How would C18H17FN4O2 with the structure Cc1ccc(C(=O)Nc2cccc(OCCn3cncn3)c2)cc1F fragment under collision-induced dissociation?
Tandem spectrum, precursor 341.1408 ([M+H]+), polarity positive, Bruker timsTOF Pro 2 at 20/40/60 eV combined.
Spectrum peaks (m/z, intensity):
83.0296 (5), 109.0455 (36), 137.0402 (100), 323.1307 (5), 341.1414 (29)
CCS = 177.0
